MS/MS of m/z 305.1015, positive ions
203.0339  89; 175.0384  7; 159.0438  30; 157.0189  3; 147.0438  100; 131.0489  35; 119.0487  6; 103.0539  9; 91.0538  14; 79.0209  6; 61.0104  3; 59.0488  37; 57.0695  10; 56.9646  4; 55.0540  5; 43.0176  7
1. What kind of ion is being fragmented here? [M+H]+
2. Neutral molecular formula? C16H16O6
3. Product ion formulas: 203.0339 C11H7O4+; 159.0438 C10H7O2+; 59.0488 C3H7O+
4. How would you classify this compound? Phenylpropanoids and polyketides > Coumarins and derivatives
5. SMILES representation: CC(C)(O)C(O)COc1c2ccoc2cc2oc(=O)ccc12
6. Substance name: Oxypeucedanin
7. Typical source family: Apiaceae
8. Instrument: Orbitrap ID-X
9. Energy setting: 60% (normalized)
